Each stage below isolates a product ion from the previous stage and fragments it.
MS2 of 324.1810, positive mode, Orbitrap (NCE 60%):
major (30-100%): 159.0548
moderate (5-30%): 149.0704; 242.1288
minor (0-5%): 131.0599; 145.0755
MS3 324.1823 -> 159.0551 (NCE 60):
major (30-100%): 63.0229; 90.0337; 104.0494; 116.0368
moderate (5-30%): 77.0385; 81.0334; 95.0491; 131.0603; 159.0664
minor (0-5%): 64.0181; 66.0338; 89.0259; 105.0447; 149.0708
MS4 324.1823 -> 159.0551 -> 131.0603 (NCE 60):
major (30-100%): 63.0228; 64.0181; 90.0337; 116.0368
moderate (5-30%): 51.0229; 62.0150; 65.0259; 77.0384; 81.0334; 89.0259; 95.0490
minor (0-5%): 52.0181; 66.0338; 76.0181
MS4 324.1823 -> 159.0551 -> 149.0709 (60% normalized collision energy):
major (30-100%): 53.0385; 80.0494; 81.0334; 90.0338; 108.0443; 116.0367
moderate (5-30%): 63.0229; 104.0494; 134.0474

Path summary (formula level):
C18H22N5O+ -(C9H15N3)-> C9H7N2O+ -(CO)-> C8H7N2+
adduct: [M+H]+
formula: C18H21N5O
smiles: Cc1nccn1CC1CCCN1C(=O)c1ccc2c(c1)ncn2C
